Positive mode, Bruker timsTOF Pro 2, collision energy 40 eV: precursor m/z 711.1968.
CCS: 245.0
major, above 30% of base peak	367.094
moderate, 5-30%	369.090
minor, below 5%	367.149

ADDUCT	[2M+Na]+
FORMULA	C17H17ClN4O2
PRECURSOR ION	C34H34Cl2N8NaO4+
